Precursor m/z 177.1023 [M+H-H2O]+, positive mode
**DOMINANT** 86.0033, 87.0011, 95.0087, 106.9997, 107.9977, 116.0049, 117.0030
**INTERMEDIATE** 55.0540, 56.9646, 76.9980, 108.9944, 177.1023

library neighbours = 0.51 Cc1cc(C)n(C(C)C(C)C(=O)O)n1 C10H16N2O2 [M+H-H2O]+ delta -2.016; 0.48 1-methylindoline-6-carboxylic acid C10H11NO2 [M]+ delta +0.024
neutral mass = 194.1055
formula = C10H14N2O2
fragments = 55.0540 C4H7+
groups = carboxylic acid, pyrazole
smiles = c1(C(=O)O)cc(C2CCCCC2)[nH]n1
instrument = Orbitrap ID-X, MSn scans merged into one pseudo-MS2
collision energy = stepped or merged NCE 20/30/40/60
